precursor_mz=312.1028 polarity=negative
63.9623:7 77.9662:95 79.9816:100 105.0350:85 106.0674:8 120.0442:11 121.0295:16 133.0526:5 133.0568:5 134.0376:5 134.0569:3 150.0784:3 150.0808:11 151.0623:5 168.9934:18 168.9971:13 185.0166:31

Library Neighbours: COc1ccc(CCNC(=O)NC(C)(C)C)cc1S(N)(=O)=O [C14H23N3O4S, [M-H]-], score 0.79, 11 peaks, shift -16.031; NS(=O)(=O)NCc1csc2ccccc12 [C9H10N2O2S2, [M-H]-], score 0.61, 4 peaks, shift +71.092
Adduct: [M-H]-
Candidate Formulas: C13H19N3O4S (+1.4 ppm), C16H18F3NS (-3.6 ppm), C8H20ClN7O2S (+4.2 ppm), C18H16FNO3 (-4.3 ppm); 46 CHNOPSFCl formulas within 10 ppm
Formula: C13H19N3O4S
Name: 1-[2-(4-methoxy-3-sulfamoylphenyl)ethyl]-3-(prop-2-en-1-yl)urea
Smiles: C=CCNC(=O)NCCc1ccc(OC)c(S(N)(=O)=O)c1
Instrument: Bruker timsTOF Pro 2
Collision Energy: 60 eV
Ccs: 167.3
